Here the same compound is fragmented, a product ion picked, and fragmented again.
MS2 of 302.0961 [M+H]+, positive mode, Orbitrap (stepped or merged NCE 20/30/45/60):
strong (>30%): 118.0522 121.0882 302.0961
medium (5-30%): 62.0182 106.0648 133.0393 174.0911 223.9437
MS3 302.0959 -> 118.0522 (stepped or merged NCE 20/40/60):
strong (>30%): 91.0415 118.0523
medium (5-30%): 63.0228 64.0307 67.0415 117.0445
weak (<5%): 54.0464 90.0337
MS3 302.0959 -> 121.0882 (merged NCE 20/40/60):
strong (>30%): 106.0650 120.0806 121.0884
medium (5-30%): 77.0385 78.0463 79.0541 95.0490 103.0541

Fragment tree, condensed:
C15H16N3O2S+ -(C8H10NO2S)-> C7H6N2+
C15H16N3O2S+ -(C7H5N2O2S)-> C8H11N+
Question: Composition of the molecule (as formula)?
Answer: C15H15N3O2S
Question: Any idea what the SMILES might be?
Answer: Cc1ccc(C)c(NS(=O)(=O)c2c[nH]c3ncccc23)c1
